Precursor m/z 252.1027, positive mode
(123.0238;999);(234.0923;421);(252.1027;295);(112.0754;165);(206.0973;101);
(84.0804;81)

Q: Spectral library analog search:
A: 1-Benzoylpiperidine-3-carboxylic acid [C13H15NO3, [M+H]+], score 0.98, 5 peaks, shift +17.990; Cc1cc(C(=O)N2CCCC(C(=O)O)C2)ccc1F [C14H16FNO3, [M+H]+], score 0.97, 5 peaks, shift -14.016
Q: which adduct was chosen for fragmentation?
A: [M+H]+
Q: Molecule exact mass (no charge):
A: 251.0958
Q: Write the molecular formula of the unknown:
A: C13H14FNO3
Q: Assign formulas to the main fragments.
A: 234.0923 C13H13FNO2+; 206.0973 C12H13FNO+; 123.0238 C7H4FO+; 112.0754 C6H10NO+; 84.0804 C5H10N+
Q: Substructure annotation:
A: carboxylic acid; amide; benzene ring; piperidine; aryl fluoride
Q: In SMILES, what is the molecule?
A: O=C(O)C1CCCN(C(=O)c2ccc(F)cc2)C1
Q: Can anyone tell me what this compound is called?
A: 1-(4-fluorobenzoyl)piperidine-3-carboxylic Acid
Q: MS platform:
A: Orbitrap ID-X
Q: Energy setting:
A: NCE 20%
